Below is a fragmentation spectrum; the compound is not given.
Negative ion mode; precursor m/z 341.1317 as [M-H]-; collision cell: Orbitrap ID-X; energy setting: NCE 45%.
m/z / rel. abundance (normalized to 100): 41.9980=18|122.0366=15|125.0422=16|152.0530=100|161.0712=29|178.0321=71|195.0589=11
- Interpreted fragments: 195.0589 C9H11N2OS-, 178.0321 C9H8NOS-, 152.0530 C8H10NS-, 41.9980 CNO-
- Assign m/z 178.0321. C9H8NOS-
- Molecular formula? C19H22N2O2S
- Anyone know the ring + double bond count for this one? 10
- Elucidated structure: C1CCCc2c1sc(NC(=O)C(CC)c1ccccc1)c2C(N)=O
